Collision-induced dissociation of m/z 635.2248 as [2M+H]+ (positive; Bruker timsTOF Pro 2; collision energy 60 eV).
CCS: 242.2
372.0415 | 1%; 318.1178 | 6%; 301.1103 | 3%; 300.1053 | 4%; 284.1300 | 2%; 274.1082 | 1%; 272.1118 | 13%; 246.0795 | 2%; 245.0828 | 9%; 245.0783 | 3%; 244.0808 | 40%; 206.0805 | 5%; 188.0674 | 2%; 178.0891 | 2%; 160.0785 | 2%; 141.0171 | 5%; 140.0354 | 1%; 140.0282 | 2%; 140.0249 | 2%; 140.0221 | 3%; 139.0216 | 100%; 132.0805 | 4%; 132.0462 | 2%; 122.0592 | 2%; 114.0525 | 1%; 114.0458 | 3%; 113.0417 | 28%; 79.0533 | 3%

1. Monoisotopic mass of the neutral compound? 317.1086
2. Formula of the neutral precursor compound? C17H19NO3S
3. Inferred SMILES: Cc1scc(C(=O)Nc2ccc(CC(C)C(=O)O)cc2)c1C
